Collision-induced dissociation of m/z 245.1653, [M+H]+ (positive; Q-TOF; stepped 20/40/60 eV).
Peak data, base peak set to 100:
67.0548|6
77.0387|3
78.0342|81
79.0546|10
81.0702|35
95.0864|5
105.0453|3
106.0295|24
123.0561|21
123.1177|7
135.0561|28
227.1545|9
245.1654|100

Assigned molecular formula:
C15H20N2O
SMILES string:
c1(C(=O)N2CCCC3CCCCC32)ccccn1
Compound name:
1-(pyridine-2-carbonyl)-decahydroquinoline
